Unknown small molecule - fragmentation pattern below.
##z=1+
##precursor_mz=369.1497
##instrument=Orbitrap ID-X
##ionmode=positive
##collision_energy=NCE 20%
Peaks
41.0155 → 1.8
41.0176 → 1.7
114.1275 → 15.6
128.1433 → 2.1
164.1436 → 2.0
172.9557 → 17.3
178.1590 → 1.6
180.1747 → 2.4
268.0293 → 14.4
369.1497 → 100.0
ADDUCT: [M+H]+
NEUTRAL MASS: 368.1422
PRECURSOR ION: C19H27Cl2N2O+
FORMULA: C19H26Cl2N2O
GROUPS: amide; tertiary amine; benzene ring; piperidine; pyrrolidine; aryl chloride
SMILES: CC(C)(C)CCN1CC2C(CNC(=O)c3cc(Cl)cc(Cl)c3)C2C1
